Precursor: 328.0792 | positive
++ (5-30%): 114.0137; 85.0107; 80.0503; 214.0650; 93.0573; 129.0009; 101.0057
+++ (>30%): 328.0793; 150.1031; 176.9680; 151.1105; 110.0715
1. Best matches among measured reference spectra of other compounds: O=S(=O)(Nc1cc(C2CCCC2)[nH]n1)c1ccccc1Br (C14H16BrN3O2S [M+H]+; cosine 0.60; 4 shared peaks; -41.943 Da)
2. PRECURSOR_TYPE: [M+H]+
3. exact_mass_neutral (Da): 327.0711
4. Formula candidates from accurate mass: C8H12F3N7O2S (-1.8 ppm), C13H17N3O3S2 (+2.4 ppm), C8H15F2N7OS2 (-8.7 ppm); 74 CHNOPSFCl formulas within 10 ppm
5. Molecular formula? C13H17N3O3S2
6. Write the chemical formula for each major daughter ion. 214.0650 C8H12N3O2S+; 176.9680 C5H5O3S2+; 150.1031 C8H12N3+; 114.0137 C3H4N3S+; 110.0715 C5H8N3+; 101.0057 C4H5OS+; 93.0573 C6H7N+; 85.0107 C4H5S+
7. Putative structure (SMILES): C1(c2cc(NS(=O)(=O)c3sccc3OC)n[nH]2)CCCC1
8. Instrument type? Bruker timsTOF Pro 2
9. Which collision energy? 20/40/60 eV combined
10. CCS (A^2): 175.4
